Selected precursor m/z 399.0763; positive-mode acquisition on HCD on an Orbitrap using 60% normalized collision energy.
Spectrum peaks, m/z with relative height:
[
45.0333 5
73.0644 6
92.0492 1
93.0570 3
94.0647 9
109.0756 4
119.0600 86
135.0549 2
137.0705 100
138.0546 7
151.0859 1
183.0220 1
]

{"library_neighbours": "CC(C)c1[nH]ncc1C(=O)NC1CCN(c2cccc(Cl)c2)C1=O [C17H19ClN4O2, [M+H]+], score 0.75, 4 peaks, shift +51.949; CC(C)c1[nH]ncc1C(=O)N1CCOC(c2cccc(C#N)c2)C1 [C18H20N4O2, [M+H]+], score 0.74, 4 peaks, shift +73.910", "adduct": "[M+H]+", "formula": "C17H19ClN2O5S", "fragments": "137.0705 C7H9N2O+; 119.0600 C7H7N2+; 94.0647 C6H8N+", "groups": "amide, methoxy, sulfonamide, benzene ring, pyridine, aryl chloride", "smiles": "COCC(C)Oc1ccc(Cl)cc1S(=O)(=O)NC(=O)c1ccnc(C)c1"}
